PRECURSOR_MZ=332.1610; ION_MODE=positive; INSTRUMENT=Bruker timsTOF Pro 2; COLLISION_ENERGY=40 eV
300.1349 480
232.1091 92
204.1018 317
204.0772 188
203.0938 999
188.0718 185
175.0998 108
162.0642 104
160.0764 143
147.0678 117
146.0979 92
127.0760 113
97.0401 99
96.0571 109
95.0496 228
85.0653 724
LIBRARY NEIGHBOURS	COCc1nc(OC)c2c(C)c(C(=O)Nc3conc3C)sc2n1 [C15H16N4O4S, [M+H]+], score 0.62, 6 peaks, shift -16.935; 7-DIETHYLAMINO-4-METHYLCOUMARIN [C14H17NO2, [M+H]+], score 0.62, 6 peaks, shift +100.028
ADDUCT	[M+H]+
NEUTRAL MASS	331.1532
FORMULA	C17H21N3O4
FRAGMENTS	300.1349 C16H18N3O3+; 204.1018 C12H14NO2+; 204.0772 C10H10N3O2+; 203.0938 C12H13NO2+; 188.0718 C11H10NO2+; 160.0764 C10H10NO+; 95.0496 C6H7O+; 85.0653 C5H9O+
SMILES	COCCC1(C(=O)Nc2ccc(OCc3noc(C)n3)cc2)CC1
